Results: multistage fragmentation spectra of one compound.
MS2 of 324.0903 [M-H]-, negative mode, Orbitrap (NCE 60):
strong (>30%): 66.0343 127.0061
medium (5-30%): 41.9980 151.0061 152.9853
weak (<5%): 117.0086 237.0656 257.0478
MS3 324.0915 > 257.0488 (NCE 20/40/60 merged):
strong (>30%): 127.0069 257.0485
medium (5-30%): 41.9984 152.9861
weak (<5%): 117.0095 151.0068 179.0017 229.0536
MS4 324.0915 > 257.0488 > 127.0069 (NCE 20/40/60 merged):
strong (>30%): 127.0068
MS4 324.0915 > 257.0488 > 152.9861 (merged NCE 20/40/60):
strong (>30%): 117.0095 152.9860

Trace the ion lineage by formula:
C18H15ClN3O- -(C4H5N)-> C14H10ClN2O- -(C9H6O)-> C5H4ClN2-
C18H15ClN3O- -(C4H5N)-> C14H10ClN2O- -(C8H8)-> C6H2ClN2O-
formula	C18H16ClN3O
smiles	c1cccn1C(Cc1ccccc1)C(=O)Nc1ccc(Cl)cn1
